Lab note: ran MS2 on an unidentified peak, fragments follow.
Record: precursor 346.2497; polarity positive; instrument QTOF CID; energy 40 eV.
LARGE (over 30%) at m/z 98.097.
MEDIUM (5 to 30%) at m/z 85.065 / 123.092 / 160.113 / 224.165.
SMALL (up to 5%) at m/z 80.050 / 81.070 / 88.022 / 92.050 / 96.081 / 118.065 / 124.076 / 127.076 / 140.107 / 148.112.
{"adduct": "[M+H]+", "formula": "C20H31N3O2", "smiles": "CN(Cc1ccccn1)C1CCCN(C(=O)CC2CCCCO2)CC1"}
